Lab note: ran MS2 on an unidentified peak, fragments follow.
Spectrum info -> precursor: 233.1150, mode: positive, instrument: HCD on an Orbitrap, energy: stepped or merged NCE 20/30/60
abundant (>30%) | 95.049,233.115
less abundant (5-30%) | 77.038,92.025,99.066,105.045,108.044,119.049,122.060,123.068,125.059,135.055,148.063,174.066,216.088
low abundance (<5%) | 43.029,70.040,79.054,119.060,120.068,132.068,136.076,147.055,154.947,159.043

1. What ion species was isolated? [M+H]+
2. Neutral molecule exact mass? 232.1073
3. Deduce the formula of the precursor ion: C10H13N6O+
4. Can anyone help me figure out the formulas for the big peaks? 216.088 C10H10N5O+, 135.055 C7H7N2O+, 95.049 C6H7O+
5. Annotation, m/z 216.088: C10H10N5O+
6. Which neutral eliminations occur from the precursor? H3N (ammonia) to 216.088
7. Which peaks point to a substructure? 77.038 = phenyl
8. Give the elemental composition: C10H12N6O
9. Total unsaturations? 8
10. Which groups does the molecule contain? methoxy; aniline nitrogen; benzene ring; pyrazole
11. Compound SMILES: COc1ccc(N=Nc2c(N)n[nH]c2N)cc1
